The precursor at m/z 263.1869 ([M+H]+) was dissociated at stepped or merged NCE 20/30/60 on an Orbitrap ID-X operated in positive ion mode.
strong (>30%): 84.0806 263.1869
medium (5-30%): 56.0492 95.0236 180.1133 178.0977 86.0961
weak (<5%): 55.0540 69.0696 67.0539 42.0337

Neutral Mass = 262.1794
Precursor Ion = C14H23N4O+
Fragments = 95.0236 C4H3N2O+, 84.0806 C5H10N+, 56.0492 C3H6N+
Diagnostic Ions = 84.0806 = tetrahydropyridinium (piperidine type)
Formula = C14H22N4O
Rdbe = 6
Groups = amide, secondary amine, piperidine, pyrazole
Smiles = CC1(CNC(=O)c2cnn(C3CCCNC3)c2)CC1
